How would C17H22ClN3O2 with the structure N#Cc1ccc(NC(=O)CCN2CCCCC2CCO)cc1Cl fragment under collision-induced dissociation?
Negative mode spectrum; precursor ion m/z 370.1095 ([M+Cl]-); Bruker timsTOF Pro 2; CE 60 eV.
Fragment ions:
mass 151.007 int 999
mass 115.030 int 490
mass 191.002 int 76
